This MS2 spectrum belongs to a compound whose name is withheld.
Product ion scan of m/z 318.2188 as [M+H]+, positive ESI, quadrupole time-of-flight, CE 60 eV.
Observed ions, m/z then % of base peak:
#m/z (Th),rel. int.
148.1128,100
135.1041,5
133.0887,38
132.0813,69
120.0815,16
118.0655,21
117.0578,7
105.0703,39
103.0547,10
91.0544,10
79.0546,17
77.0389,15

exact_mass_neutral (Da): 317.2103. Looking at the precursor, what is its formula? C18H28N3O2+. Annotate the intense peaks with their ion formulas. 148.1128 C10H14N+, 133.0887 C9H11N+, 132.0813 C9H10N+, 118.0655 C8H8N+, 105.0703 C8H9+. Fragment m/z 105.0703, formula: C8H9+. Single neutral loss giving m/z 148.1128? C8H14N2O2. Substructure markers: 77.0389 = phenyl. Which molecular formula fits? C18H27N3O2. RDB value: 7. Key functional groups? amide; aniline nitrogen; benzene ring; piperidine. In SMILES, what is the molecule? CC(=O)N1CCC(NC(=O)CN(C)c2cc(C)ccc2C)CC1.
